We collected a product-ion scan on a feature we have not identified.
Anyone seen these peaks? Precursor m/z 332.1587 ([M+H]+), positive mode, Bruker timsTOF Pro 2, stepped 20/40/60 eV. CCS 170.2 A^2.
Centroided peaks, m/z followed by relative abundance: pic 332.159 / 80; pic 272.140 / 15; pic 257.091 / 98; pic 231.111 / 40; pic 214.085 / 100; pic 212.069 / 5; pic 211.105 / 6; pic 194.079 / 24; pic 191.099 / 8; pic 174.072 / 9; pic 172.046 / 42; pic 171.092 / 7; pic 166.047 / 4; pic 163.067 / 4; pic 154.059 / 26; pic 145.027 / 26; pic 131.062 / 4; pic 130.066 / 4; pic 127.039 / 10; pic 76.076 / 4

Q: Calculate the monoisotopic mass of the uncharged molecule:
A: 331.1508
Q: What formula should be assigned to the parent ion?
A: C15H21F3N3O2+
Q: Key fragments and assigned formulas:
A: 272.140 C15H18N3O2+; 257.091 C12H12F3N2O+; 231.111 C11H14F3N2+; 214.085 C11H11F3N+; 145.027 C7H4F3+
Q: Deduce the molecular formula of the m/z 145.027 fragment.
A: C7H4F3+
Q: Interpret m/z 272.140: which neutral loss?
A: F3H3
Q: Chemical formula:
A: C15H20F3N3O2
Q: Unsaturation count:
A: 6
Q: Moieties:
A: alcohol, aniline nitrogen, urea, benzene ring, pyrrolidine, trifluoromethyl
Q: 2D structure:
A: CC(O)CNC(=O)NC1CCN(c2ccccc2C(F)(F)F)C1
